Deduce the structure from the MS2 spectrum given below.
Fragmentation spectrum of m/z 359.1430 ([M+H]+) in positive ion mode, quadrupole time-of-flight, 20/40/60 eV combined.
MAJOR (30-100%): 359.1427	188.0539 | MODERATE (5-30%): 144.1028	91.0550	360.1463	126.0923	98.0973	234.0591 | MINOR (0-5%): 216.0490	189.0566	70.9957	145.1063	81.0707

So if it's [M+H]+, the molecule itself is 359.1430 - 1.0073 = 358.1357 Da.
Accurate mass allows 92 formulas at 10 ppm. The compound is C19H22N2O3S (+1.7 ppm, 10 rings plus double bonds).
Main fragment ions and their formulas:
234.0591 C12H12NO2S+, loss of C7H11NO
216.0490 C12H10NOS+, loss of C7H13NO2
188.0539 C11H10NS+, loss of C8H13NO3
144.1028 C7H14NO2+, loss of C12H9NOS
126.0923 C7H12NO+, loss of C12H11NO2S
98.0973 C6H12N+, loss of C13H11NO3S
91.0550 C7H7+, loss of C12H16N2O3S; benzyl/tropylium
Which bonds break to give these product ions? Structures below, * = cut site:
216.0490 *C(=O)Cc1csc(Cc2ccccc2)n1
188.0539 *Cc1csc(Cc2ccccc2)n1
144.1028 *N1CC(C(=O)O)CCC1C
98.0973 *C1CCC(C)N(*)C1
On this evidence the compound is 1-[2-(2-benzyl-1,3-thiazol-4-yl)acetyl]-6-methylpiperidine-3-carboxylic acid (C19H22N2O3S), SMILES CC1CCC(C(=O)O)CN1C(=O)Cc1csc(Cc2ccccc2)n1.
